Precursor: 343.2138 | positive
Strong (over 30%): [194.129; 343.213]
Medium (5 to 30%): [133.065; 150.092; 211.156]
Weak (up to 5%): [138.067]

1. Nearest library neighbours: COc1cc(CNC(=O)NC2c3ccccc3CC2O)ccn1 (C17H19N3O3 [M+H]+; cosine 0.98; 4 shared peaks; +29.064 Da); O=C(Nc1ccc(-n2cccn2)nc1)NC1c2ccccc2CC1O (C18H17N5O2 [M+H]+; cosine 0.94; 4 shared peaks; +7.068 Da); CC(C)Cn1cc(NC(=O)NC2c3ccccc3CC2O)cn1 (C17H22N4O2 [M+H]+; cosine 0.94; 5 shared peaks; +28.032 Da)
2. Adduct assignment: [M+H]+
3. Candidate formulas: C18H31ClN2O2 (-2.6 ppm), C19H26N4O2 (+2.8 ppm), C11H30N6O4S (+4.7 ppm); 33 CHNOPSFCl formulas within 10 ppm
4. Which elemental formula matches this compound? C19H26N4O2
5. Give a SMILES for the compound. CCc1c(NC(=O)NC2c3ccccc3CC2O)cnn1CC(C)C
6. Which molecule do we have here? 3-[5-ethyl-1-(2-methylpropyl)-1H-pyrazol-4-yl]-1-(2-hydroxy-2,3-dihydro-1H-inden-1-yl)urea
7. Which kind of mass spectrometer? Bruker timsTOF Pro 2
8. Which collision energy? 20 eV
9. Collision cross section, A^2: 185.0
